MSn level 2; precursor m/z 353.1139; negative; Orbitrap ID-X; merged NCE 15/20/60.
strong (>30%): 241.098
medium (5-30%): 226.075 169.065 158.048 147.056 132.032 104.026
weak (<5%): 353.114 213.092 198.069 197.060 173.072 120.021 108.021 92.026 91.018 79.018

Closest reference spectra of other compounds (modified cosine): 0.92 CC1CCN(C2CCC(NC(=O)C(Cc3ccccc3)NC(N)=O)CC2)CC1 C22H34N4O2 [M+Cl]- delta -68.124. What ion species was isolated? [M-H]-. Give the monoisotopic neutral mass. 354.1216. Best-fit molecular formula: C19H18N2O5. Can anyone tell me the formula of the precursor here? C19H17N2O5-. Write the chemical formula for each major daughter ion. 241.098 C14H13N2O2-; 226.075 C13H10N2O2-; 213.092 C14H13O2-; 197.060 C13H9O2-; 158.048 C9H6N2O-; 147.056 C8H7N2O-; 132.032 C7H4N2O-; 104.026 C7H4O-. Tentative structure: COc1ccc(C2=NN(C(=O)C3CC3C(=O)O)C(c3ccco3)C2)cc1.
